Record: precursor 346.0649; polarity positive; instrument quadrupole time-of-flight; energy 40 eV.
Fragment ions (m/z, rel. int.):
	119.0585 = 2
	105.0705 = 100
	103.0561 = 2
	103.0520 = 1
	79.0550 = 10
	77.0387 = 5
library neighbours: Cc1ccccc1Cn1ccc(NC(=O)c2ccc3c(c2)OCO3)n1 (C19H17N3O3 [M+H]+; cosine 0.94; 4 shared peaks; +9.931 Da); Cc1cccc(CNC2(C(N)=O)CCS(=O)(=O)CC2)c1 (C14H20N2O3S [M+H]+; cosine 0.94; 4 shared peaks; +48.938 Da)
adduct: [M+Na]+
neutral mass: 323.0762
candidate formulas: C14H17N3O2S2 (-1.7 ppm), C14H14FN3O3S (+5.2 ppm), C9H19ClFNO8 (-8.2 ppm); 76 CHNOPSFCl formulas within 10 ppm
formula: C14H17N3O2S2
fragments: 105.0705 C8H9+; 79.0550 C6H7+; 77.0387 C6H5+
groups: sulfone; benzene ring; pyrrolidine
smiles: Cc1cccc(CS(=O)(=O)c2nnc(N3CCCC3)s2)c1
